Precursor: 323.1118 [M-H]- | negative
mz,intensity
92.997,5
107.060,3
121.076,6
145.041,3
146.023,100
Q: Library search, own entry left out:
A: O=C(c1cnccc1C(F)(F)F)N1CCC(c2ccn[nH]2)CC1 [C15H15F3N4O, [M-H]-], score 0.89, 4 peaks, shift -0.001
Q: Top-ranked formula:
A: C15H15F3N4O
Q: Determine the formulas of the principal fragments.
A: 146.023 C6H3F3N-, 145.041 C8H5N2O-, 121.076 C7H9N2-, 107.060 C6H7N2-
Q: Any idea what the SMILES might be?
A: C1(c2ncc[nH]2)CCN(C(=O)c2cccnc2C(F)(F)F)CC1
Q: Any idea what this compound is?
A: 3-[4-(1H-imidazol-2-yl)piperidine-1-carbonyl]-2-(trifluoromethyl)pyridine
Q: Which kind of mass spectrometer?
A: Bruker timsTOF Pro 2
Q: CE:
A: 60 eV
Q: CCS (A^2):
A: 169.5
